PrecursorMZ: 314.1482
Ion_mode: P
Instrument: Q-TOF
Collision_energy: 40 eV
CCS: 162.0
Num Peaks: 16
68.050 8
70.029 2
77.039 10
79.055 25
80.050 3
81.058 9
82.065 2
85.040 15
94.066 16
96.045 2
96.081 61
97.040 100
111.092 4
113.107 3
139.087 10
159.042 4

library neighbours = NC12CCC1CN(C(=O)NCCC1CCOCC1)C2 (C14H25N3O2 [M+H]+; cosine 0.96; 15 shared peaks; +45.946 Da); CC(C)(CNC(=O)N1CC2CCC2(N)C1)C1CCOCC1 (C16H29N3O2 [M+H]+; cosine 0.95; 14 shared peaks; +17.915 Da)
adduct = [M+H]+
candidate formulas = C15H18F3N3O (+2.3 ppm), C14H29Cl2NS (+3.7 ppm), C9H21ClFN7O2 (-6.4 ppm), C11H25FN3O2PS (+6.4 ppm); 34 CHNOPSFCl formulas within 10 ppm
formula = C15H18F3N3O
fragments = 97.040 C4H5N2O+, 96.081 C6H10N+, 79.055 C6H7+
diagnostic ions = 77.039 = phenyl
groups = primary amine, urea, benzene ring, pyrrolidine, aryl fluoride
smiles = NC12CCC1CN(C(=O)NCCc1cc(F)c(F)c(F)c1)C2
